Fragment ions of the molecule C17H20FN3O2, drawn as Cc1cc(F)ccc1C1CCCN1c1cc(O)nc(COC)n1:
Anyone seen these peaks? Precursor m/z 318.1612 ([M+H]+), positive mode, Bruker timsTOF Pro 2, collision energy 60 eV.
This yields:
m/z (Th)	Abundance
77.040	7
103.055	15
109.045	29
115.055	21
121.045	6
123.061	100
127.055	7
128.063	22
133.046	34
135.061	23
146.053	35
147.061	43
148.066	47
160.070	5
161.077	8
163.092	7
